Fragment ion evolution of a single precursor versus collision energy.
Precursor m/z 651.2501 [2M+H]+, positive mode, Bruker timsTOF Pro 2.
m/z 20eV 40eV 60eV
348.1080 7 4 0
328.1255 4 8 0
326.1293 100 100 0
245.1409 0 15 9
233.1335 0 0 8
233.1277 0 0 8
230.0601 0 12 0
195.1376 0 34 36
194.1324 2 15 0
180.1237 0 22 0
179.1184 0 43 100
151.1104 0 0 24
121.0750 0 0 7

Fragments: 179.1184 C10H15N2O+
Formula: C13H19N5O3S
Smiles: CCn1cc(C2OCCCC2NS(=O)(=O)c2ncc[nH]2)cn1
